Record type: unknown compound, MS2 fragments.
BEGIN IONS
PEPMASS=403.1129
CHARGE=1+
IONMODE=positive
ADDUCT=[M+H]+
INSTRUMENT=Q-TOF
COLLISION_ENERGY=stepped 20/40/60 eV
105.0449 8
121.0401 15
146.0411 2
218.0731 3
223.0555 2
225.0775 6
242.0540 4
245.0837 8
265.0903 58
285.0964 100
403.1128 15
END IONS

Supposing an [M+H]+ ion, M works out to 403.1129 - 1.0073 = 402.1056 Da.
Tolerance 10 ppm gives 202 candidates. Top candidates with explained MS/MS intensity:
C13H19FN8O2S2 0.0 ppm, 100%
C19H17F2N4O2P -0.2 ppm, 100%
C10H15ClF4N10O +0.3 ppm, 100%
C18H13F3N6O2 +1.0 ppm, 100%
C13H19FN8O2S2 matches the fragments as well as C18H13F3N6O2; still, the formula is C18H13F3N6O2 (+1.0 ppm, RDBE 14).
My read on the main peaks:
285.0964 C12H12F3N4O+, loss of C6H2N2O
245.0837 C12H10FN4O+, loss of C6H4F2N2O
242.0540 C10H7F3N3O+, loss of C8H7N3O
225.0775 C12H9N4O+, loss of C6H5F3N2O
121.0401 C6H5N2O+, loss of C12H9F3N4O
105.0449 C6H5N2+, loss of C12H9F3N4O2
For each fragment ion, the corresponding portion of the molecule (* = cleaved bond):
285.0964 *N1CCC(c2nc(-c3cccnc3)no2)(C(F)(F)F)C1
121.0401 *C(=O)c1ccc(C#N)[nH]1
ID: C1(c2nc(-c3cccnc3)no2)(C(F)(F)F)CCN(C(=O)c2ccc(C#N)[nH]2)C1  FORMULA: C18H13F3N6O2
